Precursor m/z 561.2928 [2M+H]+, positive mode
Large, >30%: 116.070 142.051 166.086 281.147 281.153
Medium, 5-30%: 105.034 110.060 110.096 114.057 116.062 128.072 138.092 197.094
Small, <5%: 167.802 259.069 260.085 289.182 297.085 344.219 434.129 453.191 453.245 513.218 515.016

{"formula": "C14H20N2O4", "smiles": "CCc1noc(CC)c1CC(=O)N1CCC(C(=O)O)C1", "name": "1-[2-(3,5-diethyl-1,2-oxazol-4-yl)acetyl]pyrrolidine-3-carboxylic acid", "instrument": "Bruker timsTOF Pro 2", "collision_energy": "60 eV", "ccs": "225.3"}
